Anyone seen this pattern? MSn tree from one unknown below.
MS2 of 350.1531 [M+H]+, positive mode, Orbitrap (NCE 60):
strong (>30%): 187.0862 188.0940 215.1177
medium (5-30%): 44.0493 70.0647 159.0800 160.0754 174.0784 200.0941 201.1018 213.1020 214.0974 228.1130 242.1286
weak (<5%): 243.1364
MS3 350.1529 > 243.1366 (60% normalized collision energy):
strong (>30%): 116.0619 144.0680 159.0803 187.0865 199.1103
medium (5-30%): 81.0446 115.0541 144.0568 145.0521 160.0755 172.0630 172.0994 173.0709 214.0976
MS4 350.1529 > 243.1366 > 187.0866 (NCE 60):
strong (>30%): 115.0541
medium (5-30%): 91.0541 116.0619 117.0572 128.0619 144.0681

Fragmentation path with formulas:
C17H24N3O3S+ -(C3H7O2S)-> C14H17N3O+ -(C3H6N)-> C11H11N2O+
Formula	C17H23N3O3S
Smiles	CCCS(=O)(=O)N1CCCn2nc(-c3cccc(OC)c3)cc2C1
Name	2-(3-METHOXYPHENYL)-5-(PROPANE-1-SULFONYL)-4H,5H,6H,7H,8H-PYRAZOLO[1,5-A][1,4]DIAZEPINE
